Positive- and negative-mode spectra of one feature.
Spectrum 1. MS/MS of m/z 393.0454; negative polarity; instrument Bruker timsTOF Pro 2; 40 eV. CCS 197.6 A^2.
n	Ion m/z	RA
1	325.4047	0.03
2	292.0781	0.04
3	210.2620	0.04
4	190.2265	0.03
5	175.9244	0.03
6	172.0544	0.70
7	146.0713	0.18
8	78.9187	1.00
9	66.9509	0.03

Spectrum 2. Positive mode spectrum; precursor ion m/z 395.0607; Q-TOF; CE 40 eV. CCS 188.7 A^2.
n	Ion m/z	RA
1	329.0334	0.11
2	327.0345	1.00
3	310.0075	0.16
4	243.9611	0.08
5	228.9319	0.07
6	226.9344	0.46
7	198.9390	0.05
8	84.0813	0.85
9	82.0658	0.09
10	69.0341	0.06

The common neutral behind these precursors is 394.0527 from 393.0454 as [M-H]-, 394.0534 from 395.0607 as [M+H]+.
Question: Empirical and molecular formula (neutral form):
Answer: C17H19BrN2O4
Question: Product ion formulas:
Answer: from the [M-H]- precursor, 78.9187 Br-
Question: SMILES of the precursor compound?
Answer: O=C(O)c1cc(Br)cc(C(=O)NC2CCN(C(=O)C3CC3)CC2)c1
